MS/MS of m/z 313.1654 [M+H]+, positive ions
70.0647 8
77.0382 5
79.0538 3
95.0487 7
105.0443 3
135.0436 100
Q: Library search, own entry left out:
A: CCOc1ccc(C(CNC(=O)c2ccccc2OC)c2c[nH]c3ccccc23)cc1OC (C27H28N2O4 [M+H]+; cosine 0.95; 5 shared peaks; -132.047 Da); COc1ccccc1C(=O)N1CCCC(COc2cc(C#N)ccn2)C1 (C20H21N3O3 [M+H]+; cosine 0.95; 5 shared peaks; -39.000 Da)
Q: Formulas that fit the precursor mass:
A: C17H20N4O2 (-1.6 ppm), C10H17FN10O (+3.3 ppm), C12H23F3N4S (-4.6 ppm), C10H25FN6S2 (+4.8 ppm); 17 CHNOPSFCl formulas within 5 ppm
Q: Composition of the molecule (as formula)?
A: C17H20N4O2
Q: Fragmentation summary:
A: 135.0436 C8H7O2+; 95.0487 C6H7O+; 79.0538 C6H7+; 77.0382 C6H5+; 70.0647 C4H8N+
Q: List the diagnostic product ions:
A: 135.0436 = methylenedioxybenzyl or methoxybenzoyl, 77.0382 = phenyl, 70.0647 = pyrrolinium (proline/pyrrolidine immonium)
Q: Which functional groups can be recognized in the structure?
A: amide, methoxy, benzene ring, pyrrolidine, pyrimidine
Q: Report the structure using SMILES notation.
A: COc1ccccc1C(=O)NCc1nccc(N2CCCC2)n1
Q: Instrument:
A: Orbitrap ID-X
Q: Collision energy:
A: NCE 60
